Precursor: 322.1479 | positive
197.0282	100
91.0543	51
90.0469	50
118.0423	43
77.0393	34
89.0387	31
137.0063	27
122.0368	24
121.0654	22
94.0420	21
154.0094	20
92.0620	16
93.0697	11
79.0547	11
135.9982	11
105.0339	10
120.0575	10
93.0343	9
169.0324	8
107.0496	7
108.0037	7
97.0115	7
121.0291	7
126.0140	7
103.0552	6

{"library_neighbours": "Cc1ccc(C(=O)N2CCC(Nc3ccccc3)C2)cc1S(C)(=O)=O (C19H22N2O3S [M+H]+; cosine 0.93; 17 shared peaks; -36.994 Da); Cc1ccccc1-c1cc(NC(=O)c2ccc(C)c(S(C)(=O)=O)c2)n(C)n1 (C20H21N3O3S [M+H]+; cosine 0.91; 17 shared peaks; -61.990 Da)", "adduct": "[M+H]+", "formula": "C17H23NO3S", "fragments": "197.0282 C9H9O3S+, 118.0423 C8H6O+, 91.0543 C7H7+, 90.0469 C7H6+, 77.0393 C6H5+", "smiles": "Cc1ccc(C(=O)N(C2CCC2)C2CCC2)cc1S(C)(=O)=O", "name": "N,N-dicyclobutyl-3-methanesulfonyl-4-methylbenzamide", "instrument": "Bruker timsTOF Pro 2", "collision_energy": "60 eV", "ccs": "177.3"}
